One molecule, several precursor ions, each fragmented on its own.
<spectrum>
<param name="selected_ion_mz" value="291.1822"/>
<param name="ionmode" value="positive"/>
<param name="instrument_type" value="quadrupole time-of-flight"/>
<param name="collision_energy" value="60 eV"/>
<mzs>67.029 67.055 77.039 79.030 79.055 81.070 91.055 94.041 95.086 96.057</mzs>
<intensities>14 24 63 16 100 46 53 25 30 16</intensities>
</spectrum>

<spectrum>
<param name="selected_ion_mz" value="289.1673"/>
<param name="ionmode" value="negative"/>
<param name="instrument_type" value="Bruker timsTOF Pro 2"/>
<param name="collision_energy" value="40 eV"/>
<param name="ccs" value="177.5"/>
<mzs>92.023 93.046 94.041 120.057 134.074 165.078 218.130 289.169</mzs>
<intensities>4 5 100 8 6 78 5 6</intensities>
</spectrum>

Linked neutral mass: 290.1749 from 291.1822 as [M+H]+; 290.1746 from 289.1673 as [M-H]-
Question: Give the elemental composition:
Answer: C15H22N4O2
Question: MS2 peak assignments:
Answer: from the [M+H]+ precursor, 95.086 C7H11+, 91.055 C7H7+, 81.070 C6H9+, 79.055 C6H7+, 77.039 C6H5+
Question: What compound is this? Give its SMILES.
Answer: CCNC(=O)c1ccc(NC2CCCC3OCCC23)nn1
Question: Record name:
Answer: N-ethyl-6-[(octahydro-1-benzofuran-4-yl)amino]pyridazine-3-carboxamide
